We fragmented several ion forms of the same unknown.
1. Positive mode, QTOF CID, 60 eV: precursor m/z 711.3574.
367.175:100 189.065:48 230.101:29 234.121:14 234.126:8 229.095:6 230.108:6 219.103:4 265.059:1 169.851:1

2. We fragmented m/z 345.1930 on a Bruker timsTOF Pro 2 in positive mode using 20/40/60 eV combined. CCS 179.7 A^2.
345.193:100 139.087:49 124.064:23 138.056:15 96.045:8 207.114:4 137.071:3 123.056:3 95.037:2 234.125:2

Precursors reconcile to 344.1841 from 711.3574 as [2M+Na]+; 344.1857 from 345.1930 as [M+H]+.
Determine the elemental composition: C18H24N4O3
Which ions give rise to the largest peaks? from the [2M+Na]+ precursor, 367.175 C18H24N4NaO3+, 229.095 C11H14N2NaO2+, 189.065 C10H9N2O2+
Which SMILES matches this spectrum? CCCc1cc(C(=O)N2CCC(Oc3cccnc3N(C)C)C2)no1
